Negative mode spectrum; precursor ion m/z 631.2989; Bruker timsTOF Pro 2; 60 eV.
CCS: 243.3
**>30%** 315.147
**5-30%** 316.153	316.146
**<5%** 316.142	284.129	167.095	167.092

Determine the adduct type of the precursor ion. [2M-H]-
Neutral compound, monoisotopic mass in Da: 316.1535
What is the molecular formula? C16H20N4O3
Annotate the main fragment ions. 315.147 C16H19N4O3-
Any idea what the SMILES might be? COCc1ccc(C(=O)N2CCCC(c3nc(=O)[nH][nH]3)C2)cc1
